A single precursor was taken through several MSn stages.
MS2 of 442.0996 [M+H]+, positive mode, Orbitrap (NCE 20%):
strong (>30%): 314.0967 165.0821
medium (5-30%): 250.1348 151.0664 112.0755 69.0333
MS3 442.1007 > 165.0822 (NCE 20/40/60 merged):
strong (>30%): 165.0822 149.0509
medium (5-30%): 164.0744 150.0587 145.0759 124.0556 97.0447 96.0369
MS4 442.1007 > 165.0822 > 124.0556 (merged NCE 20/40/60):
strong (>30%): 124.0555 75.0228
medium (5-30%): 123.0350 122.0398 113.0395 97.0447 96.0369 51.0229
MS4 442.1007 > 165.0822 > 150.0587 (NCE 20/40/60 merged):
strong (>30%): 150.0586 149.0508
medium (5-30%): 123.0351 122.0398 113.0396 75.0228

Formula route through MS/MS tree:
C19H22ClFN3O4S+ -(C10H12ClNO4S)-> C9H10FN2+ -(C2H3N)-> C7H7FN+
C19H22ClFN3O4S+ -(C10H12ClNO4S)-> C9H10FN2+ -(CH3)-> C8H7FN2+
From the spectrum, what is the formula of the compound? C19H21ClFN3O4S. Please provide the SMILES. CN1c2ccc(F)cc2N(CCNC(=O)C(C)(C)Oc2ccc(Cl)cc2)S1(=O)=O.
